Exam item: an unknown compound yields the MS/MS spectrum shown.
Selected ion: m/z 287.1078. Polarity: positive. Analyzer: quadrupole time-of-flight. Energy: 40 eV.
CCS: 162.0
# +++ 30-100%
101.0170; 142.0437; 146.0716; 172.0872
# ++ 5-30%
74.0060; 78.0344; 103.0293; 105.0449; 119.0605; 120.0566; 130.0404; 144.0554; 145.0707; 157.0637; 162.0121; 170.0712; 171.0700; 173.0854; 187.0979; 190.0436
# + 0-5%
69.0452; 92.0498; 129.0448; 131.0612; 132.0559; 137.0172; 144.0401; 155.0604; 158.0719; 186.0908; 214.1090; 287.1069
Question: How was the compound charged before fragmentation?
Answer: [M+H]+
Question: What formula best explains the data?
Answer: C13H14N6S
Question: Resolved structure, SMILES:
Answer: Cc1nsc(N2CCN(c3ncccc3C#N)CC2)n1
Question: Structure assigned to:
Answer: 2-[4-(3-methyl-1,2,4-thiadiazol-5-yl)piperazin-1-yl]pyridine-3-carbonitrile
